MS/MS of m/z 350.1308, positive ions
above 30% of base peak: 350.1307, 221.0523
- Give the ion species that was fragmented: [M+H]+
- Computed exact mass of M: 349.1238
- Formula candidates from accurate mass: C17H17F2N3O3 (-0.8 ppm), C11H19F4N3O5 (-7.3 ppm), C10H20FN9S2 (-9.1 ppm), C19H24ClNOS (-9.1 ppm), C13H21FN3O5P (+9.3 ppm); 81 CHNOPSFCl formulas within 10 ppm
- Molecular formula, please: C17H17F2N3O3
- Which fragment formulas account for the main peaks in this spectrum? 221.0523 C11H7F2N2O+
- Tentative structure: Cn1cc(C(=O)N2CCC(C(=O)O)CC2)c(-c2ccc(F)cc2F)n1
- MS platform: Bruker timsTOF Pro 2
- Energy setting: 20 eV
- CCS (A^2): 176.8
